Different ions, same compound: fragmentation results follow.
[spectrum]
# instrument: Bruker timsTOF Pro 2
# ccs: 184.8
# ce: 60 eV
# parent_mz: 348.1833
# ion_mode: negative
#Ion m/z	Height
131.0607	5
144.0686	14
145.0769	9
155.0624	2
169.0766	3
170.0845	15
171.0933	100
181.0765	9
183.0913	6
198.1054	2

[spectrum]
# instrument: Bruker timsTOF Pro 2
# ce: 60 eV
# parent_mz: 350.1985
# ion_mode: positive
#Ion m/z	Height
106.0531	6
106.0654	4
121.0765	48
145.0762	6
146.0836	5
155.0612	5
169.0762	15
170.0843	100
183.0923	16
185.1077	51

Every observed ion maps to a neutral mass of 349.1906 from 348.1833 as [M-H]-; 349.1912 from 350.1985 as [M+H]+.
Q: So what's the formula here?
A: C20H23N5O
Q: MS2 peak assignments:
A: from the [M-H]- precursor, 181.0765 C12H9N2-, 171.0933 C11H11N2-, 170.0845 C11H10N2-, 145.0769 C9H9N2-, 144.0686 C9H8N2-
Q: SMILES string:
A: Cc1ccc2[nH]c(C3CCCN3C(=O)c3cc(N(C)C)ccn3)nc2c1
